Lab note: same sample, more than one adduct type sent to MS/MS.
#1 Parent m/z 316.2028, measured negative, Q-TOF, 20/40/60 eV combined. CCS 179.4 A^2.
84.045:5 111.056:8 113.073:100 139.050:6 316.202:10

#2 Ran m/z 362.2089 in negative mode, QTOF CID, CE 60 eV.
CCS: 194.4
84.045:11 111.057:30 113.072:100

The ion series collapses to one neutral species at 317.2101 from 316.2028 as [M-H]-, 317.2107 from 362.2089 as [M+HCOO]-.
FORMULA	C18H27N3O2
FRAGMENTS	from the [M-H]- precursor, 139.050 C6H7N2O2-, 113.073 C5H9N2O-, 111.056 C5H7N2O-, 84.045 C4H6NO-
SMILES	N1C(=O)CCC1CNC(=O)NC(c1ccccc1)C(CC)CC
